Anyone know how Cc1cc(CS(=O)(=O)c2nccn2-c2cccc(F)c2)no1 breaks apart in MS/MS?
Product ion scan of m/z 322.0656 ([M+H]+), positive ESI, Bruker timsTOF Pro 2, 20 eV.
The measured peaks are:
322.0666 100
258.1046 56
209.0188 9
163.0677 9
96.0452 8
176.0754 7
175.0680 6
188.0628 4
Collision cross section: 165.2
